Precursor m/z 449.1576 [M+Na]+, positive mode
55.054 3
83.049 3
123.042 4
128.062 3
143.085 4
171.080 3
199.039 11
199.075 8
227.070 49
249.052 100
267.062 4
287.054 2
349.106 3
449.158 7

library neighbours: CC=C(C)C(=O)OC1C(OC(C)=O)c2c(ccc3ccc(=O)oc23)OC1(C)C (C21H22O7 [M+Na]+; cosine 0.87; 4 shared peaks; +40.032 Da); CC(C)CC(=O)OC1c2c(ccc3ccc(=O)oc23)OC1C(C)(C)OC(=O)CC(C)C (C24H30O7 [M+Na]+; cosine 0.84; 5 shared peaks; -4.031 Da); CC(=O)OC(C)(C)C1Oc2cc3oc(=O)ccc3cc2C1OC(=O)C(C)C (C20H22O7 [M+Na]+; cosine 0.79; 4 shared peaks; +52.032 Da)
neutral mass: 426.1679
candidate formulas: C16H32FN4O2PS2 (-1.1 ppm), C14H28Cl2F4N6 (-1.1 ppm), C20H22F4N4O2 (+1.2 ppm), C24H26O7 (+1.2 ppm), C18H35O5PS2 (+4.8 ppm); 90 CHNOPSFCl formulas within 5 ppm
formula: C24H26O7
rdbe: 12
class: Furanocoumarins
smiles: CC=C(C)C(=O)OC1c2c(ccc3ccc(=O)oc23)OC1C(C)(C)OC(=O)C=C(C)C
name: 3'-Angeloyloxy-4'-senecioyloxy-2',3'-dihydrooroselol
instrument: Orbitrap ID-X
collision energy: NCE 20/30/60 merged
